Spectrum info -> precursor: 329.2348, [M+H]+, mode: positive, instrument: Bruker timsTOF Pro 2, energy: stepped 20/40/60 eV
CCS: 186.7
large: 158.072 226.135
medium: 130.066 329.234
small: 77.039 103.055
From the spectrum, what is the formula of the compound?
C19H28N4O
In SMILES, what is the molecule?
CC(C)C(O)CNCc1cn(C2CCCC2)nc1-c1ccccn1
Structure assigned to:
1-({[1-cyclopentyl-3-(pyridin-2-yl)-1H-pyrazol-4-yl]methyl}amino)-3-methylbutan-2-ol
